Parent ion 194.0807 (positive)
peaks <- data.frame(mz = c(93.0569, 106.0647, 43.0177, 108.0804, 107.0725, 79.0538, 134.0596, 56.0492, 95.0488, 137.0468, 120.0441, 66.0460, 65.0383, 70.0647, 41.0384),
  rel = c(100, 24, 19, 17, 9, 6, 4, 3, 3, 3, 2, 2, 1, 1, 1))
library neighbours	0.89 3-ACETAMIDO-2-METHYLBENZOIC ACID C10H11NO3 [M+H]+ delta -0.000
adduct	[M+H]+
formula	C10H11NO3
rdbe	6
smiles	CC(=O)N(C)c1ccc(C(=O)O)cc1
instrument	Orbitrap ID-X
collision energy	NCE 60%
